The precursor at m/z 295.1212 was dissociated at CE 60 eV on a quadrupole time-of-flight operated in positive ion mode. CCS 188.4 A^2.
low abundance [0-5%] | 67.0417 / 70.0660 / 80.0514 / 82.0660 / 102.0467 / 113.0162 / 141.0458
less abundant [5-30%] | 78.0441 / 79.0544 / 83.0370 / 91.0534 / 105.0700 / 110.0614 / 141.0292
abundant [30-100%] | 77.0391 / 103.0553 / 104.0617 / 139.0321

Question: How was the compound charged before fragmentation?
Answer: [M+H]+
Question: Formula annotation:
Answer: C15H19ClN2O2
Question: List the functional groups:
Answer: amide, secondary amine, benzene ring, piperidine, pyrrolidine, aryl chloride
Question: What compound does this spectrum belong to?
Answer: N-[(1R,5S,6R)-3-azabicyclo[3.1.0]hexan-6-yl]-2-(4-chloro-3,5-dimethylphenoxy)acetamide
Question: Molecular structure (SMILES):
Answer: c1(C)cc(OCC(=O)NC2C3CNCC32)cc(C)c1Cl
